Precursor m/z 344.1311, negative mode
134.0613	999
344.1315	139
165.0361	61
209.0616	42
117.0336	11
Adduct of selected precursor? [M-H]-
Candidate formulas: C12H17F6N5 (-1.3 ppm), C19H20FNO4 (+2.1 ppm), C12H23N7OS2 (-6.3 ppm), C12H25F2N3O2S2 (+8.0 ppm); 62 CHNOPSFCl formulas within 10 ppm
Identify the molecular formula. C19H20FNO4
What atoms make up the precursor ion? C19H19FNO4-
Formula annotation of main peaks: 209.0616 C11H10FO3-, 165.0361 C9H6FO2-, 134.0613 C8H8NO-
Name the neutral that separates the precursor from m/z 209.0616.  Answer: C8H9NO
Count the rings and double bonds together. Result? 10
Structure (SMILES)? COC(=O)C(CNC(=O)c1ccccc1C)Cc1ccc(O)c(F)c1
Which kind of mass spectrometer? Bruker timsTOF Pro 2
Collision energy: 20/40/60 eV combined
Collision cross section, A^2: 182.5
